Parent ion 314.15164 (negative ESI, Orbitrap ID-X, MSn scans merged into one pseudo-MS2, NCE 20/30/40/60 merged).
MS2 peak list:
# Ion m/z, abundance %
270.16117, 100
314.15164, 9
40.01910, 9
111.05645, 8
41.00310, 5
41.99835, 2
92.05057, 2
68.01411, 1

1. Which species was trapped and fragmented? [M-H]-
2. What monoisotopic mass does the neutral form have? 315.1583
3. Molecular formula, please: C17H21N3O3
4. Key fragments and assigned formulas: 270.16117 C16H20N3O-; 111.05645 C5H7N2O-; 40.01910 C2H2N-
5. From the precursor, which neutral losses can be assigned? CO2 (carbon dioxide) to 270.16117
6. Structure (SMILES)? CN(Cc1nc(C(=O)O)co1)C1CCCN(c2ccccc2)C1
